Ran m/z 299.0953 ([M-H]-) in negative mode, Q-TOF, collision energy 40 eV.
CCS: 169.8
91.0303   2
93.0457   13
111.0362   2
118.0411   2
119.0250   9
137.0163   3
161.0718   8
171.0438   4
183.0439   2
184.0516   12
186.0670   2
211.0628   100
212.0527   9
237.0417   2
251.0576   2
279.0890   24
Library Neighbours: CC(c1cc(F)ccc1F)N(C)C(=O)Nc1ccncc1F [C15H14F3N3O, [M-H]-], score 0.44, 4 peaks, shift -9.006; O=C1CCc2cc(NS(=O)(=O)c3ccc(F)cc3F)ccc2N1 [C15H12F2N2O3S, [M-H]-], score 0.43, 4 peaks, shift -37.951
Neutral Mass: 300.1023
Formula: C15H13FN4O2
Precursor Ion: C15H12FN4O2-
Groups: amide; pyridine; aryl fluoride
Smiles: O=C(Nc1ccncc1F)c1ccnc(NC(=O)C2CC2)c1
Name: 2-cyclopropaneamido-N-(3-fluoropyridin-4-yl)pyridine-4-carboxamide
